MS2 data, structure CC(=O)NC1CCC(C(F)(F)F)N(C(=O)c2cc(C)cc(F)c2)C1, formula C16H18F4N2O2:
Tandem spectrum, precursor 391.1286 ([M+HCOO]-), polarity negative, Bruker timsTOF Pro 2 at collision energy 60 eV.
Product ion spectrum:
68.995 37 CF3-
90.036 26
108.046 36 C6H6NO-
109.046 33 C7H6F-
119.033 22
133.034 16 C5H5F2NO-
133.044 17
134.037 14
134.042 20 C5H6F2NO-
135.058 21
147.025 18 C9H4FO-
166.065 23
186.074 38
208.042 15
212.033 100 C10H5F3NO-
214.091 15
215.055 18
225.062 17
226.066 79
246.076 30
Collision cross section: 182.2
